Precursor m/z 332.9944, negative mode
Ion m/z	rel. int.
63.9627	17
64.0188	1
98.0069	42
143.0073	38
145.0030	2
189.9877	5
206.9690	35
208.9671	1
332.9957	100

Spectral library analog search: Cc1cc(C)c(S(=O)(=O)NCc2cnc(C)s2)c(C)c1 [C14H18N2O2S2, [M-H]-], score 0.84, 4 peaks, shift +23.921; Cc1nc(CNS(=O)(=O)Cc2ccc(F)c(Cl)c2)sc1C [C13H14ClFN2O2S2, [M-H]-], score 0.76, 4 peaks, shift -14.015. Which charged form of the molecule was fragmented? [M-H]-. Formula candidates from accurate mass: C12H12ClFN2O2S2 (+1.2 ppm), C12H6F4N2O3S (-5.5 ppm), C13H13ClFO3PS (+6.3 ppm), C12H7ClN6O2S (-6.9 ppm); 116 CHNOPSFCl formulas within 10 ppm. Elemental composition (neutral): C12H12ClFN2O2S2. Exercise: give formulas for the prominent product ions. 206.9690 C7H5ClFO2S-; 143.0073 C7H5ClF-; 98.0069 C4H4NS-; 63.9627 O2S-. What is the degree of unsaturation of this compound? 7. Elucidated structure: Cc1cnc(CNS(=O)(=O)Cc2ccc(F)c(Cl)c2)s1. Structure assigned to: 1-(3-chloro-4-fluorophenyl)-N-[(5-methyl-1,3-thiazol-2-yl)methyl]methanesulfonamide. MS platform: Bruker timsTOF Pro 2. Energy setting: stepped 20/40/60 eV. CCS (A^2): 171.1.
